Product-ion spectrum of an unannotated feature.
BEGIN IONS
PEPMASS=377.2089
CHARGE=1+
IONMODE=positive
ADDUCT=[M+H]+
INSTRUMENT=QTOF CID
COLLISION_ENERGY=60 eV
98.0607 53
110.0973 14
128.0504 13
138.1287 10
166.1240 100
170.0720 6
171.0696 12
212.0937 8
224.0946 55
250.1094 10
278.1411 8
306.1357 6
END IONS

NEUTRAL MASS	376.2012
PRECURSOR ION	C21H25N6O+
FRAGMENTS	224.0946 C12H10N5+; 166.1240 C10H16NO+; 98.0607 C5H8NO+
FORMULA	C21H24N6O
RDBE	13
GROUPS	amide, aniline nitrogen, benzene ring, piperidine, pyrrolidine, pyrimidine
SMILES	O=C(C1CCN(c2cc(-c3ccccc3)nc3ncnn23)CC1)N1CCCC1
